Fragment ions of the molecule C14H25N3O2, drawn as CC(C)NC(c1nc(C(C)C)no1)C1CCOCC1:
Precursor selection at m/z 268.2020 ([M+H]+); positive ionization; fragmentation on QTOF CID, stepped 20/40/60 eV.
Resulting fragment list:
strong (>30%): 156.1389 [C9H18NO+]
medium (5-30%): 97.0652 [C6H9O+] 114.0919 [C6H12NO+] 67.0543 [C5H7+]
weak (<5%): 79.0542 [C6H7+] 77.0384 [C6H5+] 96.0810 [C6H10N+]
